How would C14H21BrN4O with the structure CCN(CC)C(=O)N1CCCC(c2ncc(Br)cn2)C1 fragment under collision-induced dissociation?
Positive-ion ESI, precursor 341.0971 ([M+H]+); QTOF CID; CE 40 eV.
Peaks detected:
strong (>30%): 225.0028 268.0084 222.9874
medium (5-30%): 196.9719 250.9823 209.9801 210.9871 238.9823 100.0767 195.9640 185.9798
Collision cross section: 168.4
